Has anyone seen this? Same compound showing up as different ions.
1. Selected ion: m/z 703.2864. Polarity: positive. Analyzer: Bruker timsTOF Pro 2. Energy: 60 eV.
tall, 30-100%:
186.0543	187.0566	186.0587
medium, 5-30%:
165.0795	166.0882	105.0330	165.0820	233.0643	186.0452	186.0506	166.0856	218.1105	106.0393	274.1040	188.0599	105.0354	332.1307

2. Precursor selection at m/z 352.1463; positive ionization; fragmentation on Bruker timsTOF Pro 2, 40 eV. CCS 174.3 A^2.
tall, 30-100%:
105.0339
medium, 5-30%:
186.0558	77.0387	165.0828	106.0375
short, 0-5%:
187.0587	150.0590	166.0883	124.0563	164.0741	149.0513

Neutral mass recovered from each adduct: 351.1396 from 703.2864 as [2M+H]+; 351.1390 from 352.1463 as [M+H]+.
1. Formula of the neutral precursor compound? C20H18FN3O2
2. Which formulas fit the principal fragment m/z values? from the [2M+H]+ precursor, 186.0543 C11H8NO2+, 165.0820 C9H10FN2+
3. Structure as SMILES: c1(F)ccc2c(c1)N(C(=O)c1c(C)noc1-c1ccccc1)CCN2C
